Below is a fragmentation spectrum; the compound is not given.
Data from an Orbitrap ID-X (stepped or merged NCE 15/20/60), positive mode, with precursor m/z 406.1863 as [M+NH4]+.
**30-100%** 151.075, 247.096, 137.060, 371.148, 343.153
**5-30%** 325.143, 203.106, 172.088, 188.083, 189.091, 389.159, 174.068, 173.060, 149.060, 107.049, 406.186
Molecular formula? C21H24O7
Substance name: Trachelogenin
Suggested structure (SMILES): COc1cc(CC2(O)C(=O)OCC2Cc2ccc(OC)c(OC)c2)ccc1O
